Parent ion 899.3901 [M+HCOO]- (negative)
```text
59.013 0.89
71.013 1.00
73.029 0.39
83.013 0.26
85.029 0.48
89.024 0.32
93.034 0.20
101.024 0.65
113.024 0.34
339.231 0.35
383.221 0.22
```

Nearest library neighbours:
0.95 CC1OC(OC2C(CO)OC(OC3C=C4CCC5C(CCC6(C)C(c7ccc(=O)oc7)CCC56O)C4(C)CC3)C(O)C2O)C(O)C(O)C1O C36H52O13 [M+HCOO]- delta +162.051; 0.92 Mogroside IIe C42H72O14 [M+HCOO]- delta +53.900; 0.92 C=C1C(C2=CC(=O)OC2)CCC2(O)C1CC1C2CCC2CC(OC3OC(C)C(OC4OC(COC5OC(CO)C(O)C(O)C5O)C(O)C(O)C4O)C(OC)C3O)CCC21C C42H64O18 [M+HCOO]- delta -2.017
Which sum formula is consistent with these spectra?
C42H62O18
Characteristic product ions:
113.024 = hexuronic-acid or hexose ring fragment, 59.013 = acetate or sugar cross-ring ion
Structure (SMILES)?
CC1OC(OC2C(OC3C(O)C(CO)OC(OC4C=C5CCC6C(CCC7(C)C(c8ccc(=O)oc8)CCC67O)C5(C)CC4)C3O)OC(CO)C(O)C2O)C(O)C(O)C1O
Instrument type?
Orbitrap ID-X
Collision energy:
NCE 15/20/60 merged
